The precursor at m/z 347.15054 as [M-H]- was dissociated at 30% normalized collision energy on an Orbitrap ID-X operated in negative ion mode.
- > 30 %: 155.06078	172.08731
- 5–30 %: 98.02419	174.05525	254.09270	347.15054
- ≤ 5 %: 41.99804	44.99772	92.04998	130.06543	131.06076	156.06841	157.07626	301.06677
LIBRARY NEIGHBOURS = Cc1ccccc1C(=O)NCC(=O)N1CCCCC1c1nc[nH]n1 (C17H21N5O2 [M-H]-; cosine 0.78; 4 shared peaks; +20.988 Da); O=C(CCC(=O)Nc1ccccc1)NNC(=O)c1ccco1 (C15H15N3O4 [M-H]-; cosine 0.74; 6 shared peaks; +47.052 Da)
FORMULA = C20H20N4O2
PRECURSOR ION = C20H19N4O2-
FRAGMENTS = 254.09270 C14H12N3O2-; 174.05525 C10H8NO2-; 172.08731 C10H10N3-; 156.06841 C10H8N2-; 155.06078 C10H7N2-; 98.02419 C4H4NO2-; 92.04998 C6H6N-
SMILES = N(=Cc1c(C)[nH]c2ccccc12)NC(=O)CCC(=O)Nc1ccccc1
